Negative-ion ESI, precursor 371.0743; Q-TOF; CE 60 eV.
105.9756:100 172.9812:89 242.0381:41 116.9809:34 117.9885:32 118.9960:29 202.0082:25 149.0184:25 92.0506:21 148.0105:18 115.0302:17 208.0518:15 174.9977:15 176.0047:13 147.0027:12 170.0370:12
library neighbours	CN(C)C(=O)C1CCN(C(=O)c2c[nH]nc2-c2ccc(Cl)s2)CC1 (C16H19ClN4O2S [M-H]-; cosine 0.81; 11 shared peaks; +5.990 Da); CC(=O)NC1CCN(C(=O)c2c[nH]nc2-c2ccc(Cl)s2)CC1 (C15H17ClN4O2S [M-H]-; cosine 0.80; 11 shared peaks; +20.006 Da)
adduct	[M-H]-
formula	C18H17ClN4OS
fragments	202.0082 C9H4N3OS-; 172.9812 C8HN2OS-; 149.0184 C7H5N2S-
name	1-[3-(5-chlorothiophen-2-yl)-1H-pyrazole-4-carbonyl]-N-phenylpyrrolidin-3-amine
smiles	O=C(c1c[nH]nc1-c1ccc(Cl)s1)N1CCC(Nc2ccccc2)C1
